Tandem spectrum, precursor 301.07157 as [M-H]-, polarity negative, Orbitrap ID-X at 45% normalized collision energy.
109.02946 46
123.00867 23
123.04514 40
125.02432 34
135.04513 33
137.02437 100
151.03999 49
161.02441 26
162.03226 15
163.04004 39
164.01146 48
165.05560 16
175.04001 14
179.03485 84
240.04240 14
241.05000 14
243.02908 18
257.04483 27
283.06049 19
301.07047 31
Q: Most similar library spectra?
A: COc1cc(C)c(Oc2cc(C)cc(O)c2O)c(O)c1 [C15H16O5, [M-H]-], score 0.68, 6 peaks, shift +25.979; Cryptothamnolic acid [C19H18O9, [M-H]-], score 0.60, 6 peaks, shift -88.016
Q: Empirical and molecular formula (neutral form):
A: C16H14O6
Q: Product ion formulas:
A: 179.03485 C9H7O4-; 164.01146 C8H4O4-; 151.03999 C8H7O3-; 137.02437 C7H5O3-; 109.02946 C6H5O2-
Q: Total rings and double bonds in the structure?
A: 10
Q: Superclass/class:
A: 1-benzopyrans
Q: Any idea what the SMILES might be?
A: Oc1cc2c(cc1O)C1c3ccc(O)c(O)c3OCC1(O)C2
Q: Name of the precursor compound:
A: Hematoxylin
Q: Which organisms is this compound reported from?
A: Haematoxylum campechianum, Haematoxylum brasiletto
